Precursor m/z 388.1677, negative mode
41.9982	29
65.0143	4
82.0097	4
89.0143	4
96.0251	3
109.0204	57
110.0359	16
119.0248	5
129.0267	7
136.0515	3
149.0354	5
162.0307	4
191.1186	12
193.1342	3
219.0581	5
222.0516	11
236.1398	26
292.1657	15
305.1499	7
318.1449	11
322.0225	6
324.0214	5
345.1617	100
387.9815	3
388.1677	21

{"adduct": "[M-H]-", "formula": "C17H25F2N3O5", "fragments": "345.1617 C16H23F2N2O4-; 318.1449 C16H20N3O4-; 305.1499 C16H21N2O4-; 292.1657 C15H22N3O3-; 236.1398 C12H18N3O2-; 222.0516 C9H8N3O4-; 110.0359 C4H4N3O-; 41.9982 CNO-", "diagnostic_ions": "41.9982 = cyanate", "smiles": "FC1(F)C(O)C(CO)OC1n1ccc(NC(=O)C(CCC)CCC)nc1=O", "instrument": "Orbitrap ID-X, MSn scans merged into one pseudo-MS2", "collision_energy": "merged NCE 20/30/40/60"}
